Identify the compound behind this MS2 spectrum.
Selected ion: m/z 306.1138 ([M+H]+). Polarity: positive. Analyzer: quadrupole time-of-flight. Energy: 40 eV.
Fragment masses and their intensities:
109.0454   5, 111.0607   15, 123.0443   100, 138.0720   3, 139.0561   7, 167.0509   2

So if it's [M+H]+, the molecule itself is 306.1138 - 1.0073 = 305.1065 Da.
Of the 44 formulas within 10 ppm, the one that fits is C16H16FNO4 (+0.6 ppm, RDBE 9).
The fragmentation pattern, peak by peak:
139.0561 C8H8FO+, loss of C8H9NO3
123.0443 C7H7O2+, loss of C9H10FNO2
111.0607 C7H8F+, loss of C9H9NO4
109.0454 C7H6F+, loss of C9H11NO4; fluorobenzyl
Structural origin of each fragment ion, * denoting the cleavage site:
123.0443 *C(=O)c1oc(C)cc1C
111.0607 *c1ccc(F)c(C)c1
109.0454 *c1ccc(F)c(C)c1
What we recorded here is 2-[(3,5-dimethylfuran-2-yl)formamido]-2-(4-fluoro-3-methylphenyl)acetic acid, with formula C16H16FNO4 and SMILES Cc1cc(C)c(C(=O)NC(C(=O)O)c2ccc(F)c(C)c2)o1.
